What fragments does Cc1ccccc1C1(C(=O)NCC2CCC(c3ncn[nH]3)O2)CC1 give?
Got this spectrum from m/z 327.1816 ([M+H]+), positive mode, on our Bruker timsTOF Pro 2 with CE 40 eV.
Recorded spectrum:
STRONG [30-100%] | 131.086 [C10H11+]
MEDIUM [5-30%] | 91.056 [C7H7+] 116.063 [C9H8+] 129.071 [C10H9+]
WEAK [0-5%] | 115.055 [C9H7+] 134.072 [C7H8N3+] 152.082 [C7H10N3O+]
Collision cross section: 182.0
